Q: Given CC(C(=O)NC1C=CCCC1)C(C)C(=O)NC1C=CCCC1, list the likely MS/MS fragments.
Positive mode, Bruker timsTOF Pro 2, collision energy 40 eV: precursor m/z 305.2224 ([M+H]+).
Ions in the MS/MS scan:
77.0396 31
79.0552 204
81.0709 826
100.0764 229
128.0712 999
CCS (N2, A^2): 183.1
